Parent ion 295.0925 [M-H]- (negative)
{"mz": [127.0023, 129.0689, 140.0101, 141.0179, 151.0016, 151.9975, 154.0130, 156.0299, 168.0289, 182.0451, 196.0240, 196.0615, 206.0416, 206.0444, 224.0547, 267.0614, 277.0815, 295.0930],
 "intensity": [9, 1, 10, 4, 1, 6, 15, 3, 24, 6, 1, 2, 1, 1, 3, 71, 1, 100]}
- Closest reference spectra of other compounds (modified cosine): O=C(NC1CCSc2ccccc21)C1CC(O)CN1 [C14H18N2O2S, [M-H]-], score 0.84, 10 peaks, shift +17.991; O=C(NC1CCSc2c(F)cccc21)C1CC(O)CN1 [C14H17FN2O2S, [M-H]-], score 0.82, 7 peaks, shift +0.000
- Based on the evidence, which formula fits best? C14H17FN2O2S
- Annotate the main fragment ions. 267.0614 C12H12FN2O2S-; 168.0289 C8H7FNS-; 154.0130 C7H5FNS-
- Structural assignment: O=C(NC1CCSc2ccc(F)cc21)C1CC(O)CN1
- Identify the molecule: N-(6-fluoro-3,4-dihydro-2H-1-benzothiopyran-4-yl)-4-hydroxypyrrolidine-2-carboxamide
- Which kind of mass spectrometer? Bruker timsTOF Pro 2
- Energy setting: 20/40/60 eV combined
- Collision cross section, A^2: 166.9
